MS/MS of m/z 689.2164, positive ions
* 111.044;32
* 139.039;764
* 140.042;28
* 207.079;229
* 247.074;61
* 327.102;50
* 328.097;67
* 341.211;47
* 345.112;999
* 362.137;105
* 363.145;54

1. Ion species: [2M+H]+
2. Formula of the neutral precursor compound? C14H20N2O6S
3. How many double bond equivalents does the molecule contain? 6
4. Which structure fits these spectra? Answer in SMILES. Cc1oc(CN(C)C(=O)C2CCCN2S(C)(=O)=O)cc1C(=O)O
5. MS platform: Bruker timsTOF Pro 2
6. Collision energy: stepped 20/40/60 eV
7. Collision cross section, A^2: 243.4
